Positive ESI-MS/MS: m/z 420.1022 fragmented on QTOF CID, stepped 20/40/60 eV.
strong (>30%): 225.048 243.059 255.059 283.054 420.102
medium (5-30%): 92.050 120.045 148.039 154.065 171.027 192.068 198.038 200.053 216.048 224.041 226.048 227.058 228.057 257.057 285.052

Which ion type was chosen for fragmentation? [M+H]+
Elemental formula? C22H17N3O4S
Detected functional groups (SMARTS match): amide, benzene ring, thiophene, pyrimidine
Annotation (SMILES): Cc1sc2ncn(CC(=O)Nc3ccc4c(c3)OCO4)c(=O)c2c1-c1ccccc1
